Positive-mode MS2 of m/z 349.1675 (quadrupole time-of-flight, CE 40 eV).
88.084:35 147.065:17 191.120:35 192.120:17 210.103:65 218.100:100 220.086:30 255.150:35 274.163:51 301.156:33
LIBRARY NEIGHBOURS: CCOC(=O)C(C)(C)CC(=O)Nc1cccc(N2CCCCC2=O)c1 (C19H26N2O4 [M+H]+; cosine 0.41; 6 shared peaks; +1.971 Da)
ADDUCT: [M+H]+
NEUTRAL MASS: 348.1586
FORMULA: C20H20N4O2
FRAGMENTS: 191.120 C11H15N2O+
SMILES: O=C1CCCCC(C(=O)Nc2ccccc2-c2nc3ccccc3[nH]2)N1
